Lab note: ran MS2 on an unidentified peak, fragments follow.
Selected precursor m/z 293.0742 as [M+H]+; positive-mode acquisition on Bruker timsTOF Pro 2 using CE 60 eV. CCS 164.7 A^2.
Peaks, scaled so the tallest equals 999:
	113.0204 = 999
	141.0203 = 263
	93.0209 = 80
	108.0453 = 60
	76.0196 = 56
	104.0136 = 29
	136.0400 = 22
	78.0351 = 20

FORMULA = C14H10F2N2O3
SMILES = COC(=O)c1ccnc(NC(=O)c2cc(F)cc(F)c2)c1
NAME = methyl 2-(3,5-difluorobenzamido)pyridine-4-carboxylate
